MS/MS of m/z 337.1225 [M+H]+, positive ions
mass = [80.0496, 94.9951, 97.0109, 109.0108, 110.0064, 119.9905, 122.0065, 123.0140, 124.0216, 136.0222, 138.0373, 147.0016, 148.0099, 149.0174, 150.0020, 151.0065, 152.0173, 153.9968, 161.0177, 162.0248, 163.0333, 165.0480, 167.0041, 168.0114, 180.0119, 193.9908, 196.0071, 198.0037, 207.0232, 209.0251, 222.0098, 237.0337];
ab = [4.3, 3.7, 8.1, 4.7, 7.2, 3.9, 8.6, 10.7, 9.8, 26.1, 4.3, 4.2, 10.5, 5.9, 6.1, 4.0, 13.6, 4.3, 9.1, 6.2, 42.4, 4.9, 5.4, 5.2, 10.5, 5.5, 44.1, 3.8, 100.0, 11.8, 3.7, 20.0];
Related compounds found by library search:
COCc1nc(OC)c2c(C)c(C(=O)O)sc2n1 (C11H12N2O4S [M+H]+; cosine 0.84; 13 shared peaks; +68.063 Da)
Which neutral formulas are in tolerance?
C8H22ClFN6O3S (+1.7 ppm), C16H20N2O4S (+2.5 ppm), C14H22FO6P (+4.2 ppm), C18H21ClO4 (+7.1 ppm); 79 CHNOPSFCl formulas within 10 ppm
Formula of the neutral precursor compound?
C16H20N2O4S
Calculated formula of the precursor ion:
C16H21N2O4S+
Product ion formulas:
237.0337 C10H9N2O3S+; 207.0232 C9H7N2O2S+; 163.0333 C8H7N2S+
Fragment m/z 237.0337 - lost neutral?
C6H12O
Proposed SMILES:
COCc1nc(OC)c2c(C)c(C(=O)OC3CCCC3)sc2n1
Instrument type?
Bruker timsTOF Pro 2
Which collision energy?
60 eV
Collision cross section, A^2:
181.4
